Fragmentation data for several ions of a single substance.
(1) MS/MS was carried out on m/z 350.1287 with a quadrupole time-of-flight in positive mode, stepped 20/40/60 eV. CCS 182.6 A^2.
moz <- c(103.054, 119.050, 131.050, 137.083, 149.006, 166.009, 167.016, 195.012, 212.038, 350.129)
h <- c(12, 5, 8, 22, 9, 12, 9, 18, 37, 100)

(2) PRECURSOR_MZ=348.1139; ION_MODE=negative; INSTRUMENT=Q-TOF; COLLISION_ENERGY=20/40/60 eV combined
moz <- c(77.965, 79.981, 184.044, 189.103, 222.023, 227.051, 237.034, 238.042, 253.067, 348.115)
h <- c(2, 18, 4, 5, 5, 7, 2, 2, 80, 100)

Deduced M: 349.1214 from 350.1287 as [M+H]+, 349.1212 from 348.1139 as [M-H]-.
1. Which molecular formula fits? C15H19N5O3S
2. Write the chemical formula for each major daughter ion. from the [M+H]+ precursor, 212.038 C9H10NO3S+, 195.012 C9H7O3S+, 149.006 C8H5OS+, 137.083 C6H9N4+, 103.054 C8H7+
3. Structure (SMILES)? NS(=O)(=O)c1cc(C(=O)N2CCn3c(C)nnc3C2)cc(C)c1C
